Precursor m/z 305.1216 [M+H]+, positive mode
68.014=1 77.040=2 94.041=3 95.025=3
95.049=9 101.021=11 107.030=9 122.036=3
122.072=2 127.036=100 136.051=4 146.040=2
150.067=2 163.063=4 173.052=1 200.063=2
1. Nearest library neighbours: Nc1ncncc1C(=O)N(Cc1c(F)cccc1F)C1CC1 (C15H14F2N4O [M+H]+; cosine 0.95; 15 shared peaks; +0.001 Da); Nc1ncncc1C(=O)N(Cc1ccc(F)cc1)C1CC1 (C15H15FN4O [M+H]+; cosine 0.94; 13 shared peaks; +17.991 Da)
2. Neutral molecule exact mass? 304.1136
3. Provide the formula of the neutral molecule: C15H14F2N4O
4. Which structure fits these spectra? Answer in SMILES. Nc1ncncc1C(=O)N(Cc1ccc(F)cc1F)C1CC1
5. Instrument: Bruker timsTOF Pro 2
6. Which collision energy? 60 eV
7. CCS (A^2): 168.0
